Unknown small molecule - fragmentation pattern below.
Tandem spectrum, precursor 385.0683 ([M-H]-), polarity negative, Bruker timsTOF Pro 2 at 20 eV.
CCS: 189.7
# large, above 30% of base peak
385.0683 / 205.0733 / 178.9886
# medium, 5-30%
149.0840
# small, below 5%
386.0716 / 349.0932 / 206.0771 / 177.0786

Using [M-H]-, the arithmetic 385.0683 + 1.0073 gives 386.0756 Da for M.
Elemental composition C16H14ClF3N4O2 (-0.4 ppm, RDBE 10), picked from 197 formulas within 10 ppm.
So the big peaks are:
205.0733 C9H9N4O2-, loss of C7H4ClF3
178.9886 C7H3ClF3-, loss of C9H10N4O2
Give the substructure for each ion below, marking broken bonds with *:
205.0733 *C(=O)NC1CCN(c2cnn(C)c2)C1=O
178.9886 *c1ccc(C(F)(F)F)cc1Cl
Compound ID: 2-chloro-N-[1-(1-methyl-1H-pyrazol-4-yl)-2-oxopyrrolidin-3-yl]-4-(trifluoromethyl)benzamide; molecular formula C16H14ClF3N4O2; SMILES c1cc(C(=O)NC2CCN(c3cnn(C)c3)C2=O)c(Cl)cc1C(F)(F)F
